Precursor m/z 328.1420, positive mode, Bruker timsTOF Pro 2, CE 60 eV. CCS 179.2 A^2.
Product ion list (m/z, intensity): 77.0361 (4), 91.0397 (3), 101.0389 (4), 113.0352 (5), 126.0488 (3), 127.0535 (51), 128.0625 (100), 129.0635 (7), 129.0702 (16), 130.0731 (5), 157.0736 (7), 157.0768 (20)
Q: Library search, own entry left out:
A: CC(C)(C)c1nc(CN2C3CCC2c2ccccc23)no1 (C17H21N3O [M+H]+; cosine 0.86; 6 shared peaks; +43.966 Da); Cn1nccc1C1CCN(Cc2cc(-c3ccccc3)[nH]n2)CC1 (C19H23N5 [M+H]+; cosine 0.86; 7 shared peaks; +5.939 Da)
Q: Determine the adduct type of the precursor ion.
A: [M+H]+
Q: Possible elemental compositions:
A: C16H17N5O3 (+4.8 ppm), C13H21N5O3S (-5.5 ppm), C14H19F2N5S (+5.5 ppm), C13H21ClF3N3O (+6.7 ppm), C11H17F4N5O2 (+8.8 ppm); 41 CHNOPSFCl formulas within 10 ppm
Q: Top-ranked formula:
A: C16H17N5O3
Q: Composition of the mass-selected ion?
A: C16H18N5O3+
Q: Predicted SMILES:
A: CN(Cc1cc(-c2ccccc2)[nH]n1)C(=O)CN1C(=O)CNC1=O
